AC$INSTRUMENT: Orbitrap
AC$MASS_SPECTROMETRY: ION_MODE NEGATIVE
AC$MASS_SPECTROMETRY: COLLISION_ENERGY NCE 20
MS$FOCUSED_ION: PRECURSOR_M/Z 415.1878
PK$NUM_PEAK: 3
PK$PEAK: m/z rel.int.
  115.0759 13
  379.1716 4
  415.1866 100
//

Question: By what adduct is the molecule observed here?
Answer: [M+Cl]-
Question: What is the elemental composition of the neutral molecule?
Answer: C21H32O6
Question: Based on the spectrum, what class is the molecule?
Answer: Naphthofurans
Question: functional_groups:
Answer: ester, lactone, alcohol
Question: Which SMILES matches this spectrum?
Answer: CCCCCC(=O)OC1C=C2C(=O)OCC2(O)C2(C)CCC(O)C(C)(C)C12
